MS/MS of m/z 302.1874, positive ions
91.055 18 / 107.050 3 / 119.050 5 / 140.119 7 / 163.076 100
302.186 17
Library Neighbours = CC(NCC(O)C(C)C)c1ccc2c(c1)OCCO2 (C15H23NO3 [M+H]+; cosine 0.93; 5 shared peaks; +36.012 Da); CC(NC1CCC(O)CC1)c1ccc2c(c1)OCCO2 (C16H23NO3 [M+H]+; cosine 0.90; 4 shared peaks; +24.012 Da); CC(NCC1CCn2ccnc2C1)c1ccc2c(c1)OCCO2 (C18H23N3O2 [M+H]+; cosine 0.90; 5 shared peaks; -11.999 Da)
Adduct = [M+H]+
Candidate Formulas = C8H25FN7O2P (+3.3 ppm), C17H23N3O2 (+3.6 ppm), C22H23N (-9.7 ppm); 17 CHNOPSFCl formulas within 10 ppm
Formula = C17H23N3O2
Fragments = 163.076 C10H11O2+, 140.119 C7H14N3+, 119.050 C8H7O+, 91.055 C7H7+
Diagnostic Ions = 91.055 = benzyl/tropylium
Rdbe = 8
Groups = benzene ring, pyrazole
Smiles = CCn1nc(C)c(NC(C)c2ccc3c(c2)OCCO3)c1C
Name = N-[1-(2,3-dihydro-1,4-benzodioxin-6-yl)ethyl]-1-ethyl-3,5-dimethyl-1H-pyrazol-4-amine
Instrument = Bruker timsTOF Pro 2
Collision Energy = stepped 20/40/60 eV
Ccs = 172.5
